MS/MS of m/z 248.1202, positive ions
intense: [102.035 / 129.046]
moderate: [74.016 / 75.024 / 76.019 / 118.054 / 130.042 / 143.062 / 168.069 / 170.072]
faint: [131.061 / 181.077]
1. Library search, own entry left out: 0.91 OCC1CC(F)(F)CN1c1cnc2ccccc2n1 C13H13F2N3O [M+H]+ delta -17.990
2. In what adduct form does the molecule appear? [M+H]+
3. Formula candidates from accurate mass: C13H14FN3O (+3.4 ppm), C13H17N3S (-5.6 ppm), C7H16F3N3O3 (-5.9 ppm); 11 CHNOPSFCl formulas within 10 ppm
4. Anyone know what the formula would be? C13H14FN3O
5. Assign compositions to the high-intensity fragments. 102.035 C4H5FNO+
6. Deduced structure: OCC1CC(F)CN1c1cnc2ccccc2n1
7. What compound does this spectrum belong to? [(2S,4S)-4-fluoro-1-(quinoxalin-2-yl)pyrrolidin-2-yl]methanol
8. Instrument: Bruker timsTOF Pro 2
9. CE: 60 eV
10. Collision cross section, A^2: 151.1
